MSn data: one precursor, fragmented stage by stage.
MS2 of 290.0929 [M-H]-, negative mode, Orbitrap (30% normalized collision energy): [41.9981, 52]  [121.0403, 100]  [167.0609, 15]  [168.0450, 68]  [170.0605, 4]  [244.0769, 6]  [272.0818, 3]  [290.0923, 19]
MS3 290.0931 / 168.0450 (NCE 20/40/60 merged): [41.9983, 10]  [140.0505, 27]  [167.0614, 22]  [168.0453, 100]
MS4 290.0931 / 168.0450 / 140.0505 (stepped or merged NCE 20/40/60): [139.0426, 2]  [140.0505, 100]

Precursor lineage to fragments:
C17H12N3O2-, minus C6H6N2O gives C11H6NO-, minus CO gives C10H6N-
FORMULA	C17H13N3O2
CLASS	Benzenoids > Naphthalenes > Naphthols and derivatives
SMILES	O=C(NN=Cc1c(O)ccc2ccccc12)c1ccncc1
